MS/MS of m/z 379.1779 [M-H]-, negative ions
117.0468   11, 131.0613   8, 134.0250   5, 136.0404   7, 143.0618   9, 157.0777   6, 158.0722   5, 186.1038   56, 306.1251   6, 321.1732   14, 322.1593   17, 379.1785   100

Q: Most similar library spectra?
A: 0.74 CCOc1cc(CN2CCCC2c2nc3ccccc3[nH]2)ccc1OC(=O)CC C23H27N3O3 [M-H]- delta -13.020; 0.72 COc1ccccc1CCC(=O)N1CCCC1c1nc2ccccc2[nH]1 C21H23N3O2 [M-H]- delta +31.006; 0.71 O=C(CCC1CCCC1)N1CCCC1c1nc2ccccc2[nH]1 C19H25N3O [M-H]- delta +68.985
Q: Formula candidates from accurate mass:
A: C15H29ClF4N2O2 (-0.5 ppm), C21H24N4O3 (+0.9 ppm), C18H28ClF3N2O (+2.5 ppm), C18H34ClO4P (-8.3 ppm); 68 CHNOPSFCl formulas within 10 ppm
Q: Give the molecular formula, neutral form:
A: C21H24N4O3
Q: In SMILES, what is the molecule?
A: COc1ccc(CN2CCCC2c2nc3ccccc3[nH]2)cc1OCC(N)=O
Q: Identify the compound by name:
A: 2-(5-{[2-(1H-1,3-benzodiazol-2-yl)pyrrolidin-1-yl]methyl}-2-methoxyphenoxy)acetamide
Q: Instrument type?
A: Bruker timsTOF Pro 2
Q: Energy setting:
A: 20/40/60 eV combined
Q: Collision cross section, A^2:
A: 189.7
